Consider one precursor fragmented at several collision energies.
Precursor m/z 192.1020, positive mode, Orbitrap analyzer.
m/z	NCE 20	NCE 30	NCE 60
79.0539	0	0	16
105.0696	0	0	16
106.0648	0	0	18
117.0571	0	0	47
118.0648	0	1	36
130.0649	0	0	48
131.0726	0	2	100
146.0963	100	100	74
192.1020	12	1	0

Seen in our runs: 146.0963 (C10H12N+) tops the low-energy scan, 131.0726 (C9H9N+) tops the high-energy scan.
adduct	[M+H]+
fragments	146.0963 C10H12N+, 131.0726 C9H9N+, 130.0649 C9H8N+, 118.0648 C8H8N+, 117.0571 C8H7N+, 106.0648 C7H8N+, 105.0696 C8H9+, 79.0539 C6H7+
formula	C11H13NO2
name	2-methyl-1,2,3,4-tetrahydroquinoline-4-carboxylic acid
smiles	CC1CC(C(=O)O)c2ccccc2N1
